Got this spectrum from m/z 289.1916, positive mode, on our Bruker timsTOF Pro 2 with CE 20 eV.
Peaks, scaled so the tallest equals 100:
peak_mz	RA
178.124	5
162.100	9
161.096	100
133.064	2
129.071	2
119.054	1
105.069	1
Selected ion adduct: [M+H]+. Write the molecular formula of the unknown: C17H24N2O2. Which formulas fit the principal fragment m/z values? 178.124 C11H16NO+, 161.096 C11H13O+. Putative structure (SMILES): c1(OC)ccc(C(NC(=O)NC2(C)CCC2)C2CC2)cc1. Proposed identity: 1-[cyclopropyl(4-methoxyphenyl)methyl]-3-(1-methylcyclobutyl)urea.
